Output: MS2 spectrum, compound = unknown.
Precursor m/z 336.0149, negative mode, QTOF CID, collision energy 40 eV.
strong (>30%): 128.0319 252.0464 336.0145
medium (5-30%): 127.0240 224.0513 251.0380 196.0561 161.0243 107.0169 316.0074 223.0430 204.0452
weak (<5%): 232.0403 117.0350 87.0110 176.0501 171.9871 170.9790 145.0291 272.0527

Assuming [M-H]-, subtracting the adduct gives 336.0149 + 1.0073 = 337.0222 Da for the neutral.
Accurate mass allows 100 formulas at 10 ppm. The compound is C15H9F2NO4S (+0.4 ppm, 11 rings plus double bonds).
Annotated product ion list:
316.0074 C15H7FNO4S-, loss of hydrogen fluoride (FH)
171.9871 C6H3FNO2S-, loss of C9H5FO2
145.0291 C9H5O2-, loss of C6H3F2NO2S
128.0319 C6H4F2N-, loss of C9H4O4S
117.0350 C8H5O-, loss of C7H3F2NO3S
87.0110 C6HN-, loss of C9H7F2O4S
Structural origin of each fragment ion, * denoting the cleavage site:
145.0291 *c1ccc2oc(=O)ccc2c1
128.0319 *Nc1c(F)cccc1F
So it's O=c1ccc2cc(S(=O)(=O)Nc3c(F)cccc3F)ccc2o1, which fits C15H9F2NO4S.
